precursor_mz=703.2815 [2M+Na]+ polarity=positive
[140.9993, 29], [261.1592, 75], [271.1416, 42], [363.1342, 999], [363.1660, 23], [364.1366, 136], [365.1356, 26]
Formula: C16H24N2O4S
Fragments: 271.1416 C14H20N2NaO2+, 261.1592 C15H21N2O2+
Smiles: COc1ccccc1CN(C)C(=O)CN(C)C1CCS(=O)(=O)C1
Instrument: Bruker timsTOF Pro 2
Collision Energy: 60 eV
Ccs: 253.2
